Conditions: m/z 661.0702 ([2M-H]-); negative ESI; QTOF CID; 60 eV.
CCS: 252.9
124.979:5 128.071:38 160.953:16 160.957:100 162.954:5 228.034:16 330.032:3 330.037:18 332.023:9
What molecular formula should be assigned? C14H15Cl2NO4
Peak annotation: 228.034 C11H12Cl2N-; 160.957 C6H3Cl2O-; 128.071 C6H10NO2-; 124.979 C6H2ClO-
Enter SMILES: O=C(O)C1CCN(C(=O)COc2cc(Cl)cc(Cl)c2)CC1
